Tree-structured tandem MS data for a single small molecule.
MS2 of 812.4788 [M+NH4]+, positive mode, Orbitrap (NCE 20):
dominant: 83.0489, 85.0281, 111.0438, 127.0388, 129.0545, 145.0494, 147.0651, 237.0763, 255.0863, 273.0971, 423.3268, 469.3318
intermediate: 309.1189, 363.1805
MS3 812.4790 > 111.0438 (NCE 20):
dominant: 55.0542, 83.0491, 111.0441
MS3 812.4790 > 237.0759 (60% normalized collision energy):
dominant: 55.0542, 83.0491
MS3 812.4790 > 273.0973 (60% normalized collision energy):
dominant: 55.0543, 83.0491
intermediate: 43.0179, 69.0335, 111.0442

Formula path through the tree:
C42H70NO14+ -(C36H63NO12)-> C6H7O2+
C42H70NO14+ -(C30H57NO9)-> C12H13O5+
C42H70NO14+ -(C30H53NO7)-> C12H17O7+
Predicted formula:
C42H66O14
What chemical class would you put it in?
Lipids and lipid-like molecules > Prenol lipids > Terpene glycosides
What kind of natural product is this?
Terpenoids; Triterpenoids
Structure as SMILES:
CC1CCC2(C(=O)O)CCC3(C(=O)O)C(=CCC4C5(C)CCC(OC6OC(C)C(OC7OC(CO)C(O)C(O)C7O)C(O)C6O)C(C)(C)C5CCC43C)C2C1C
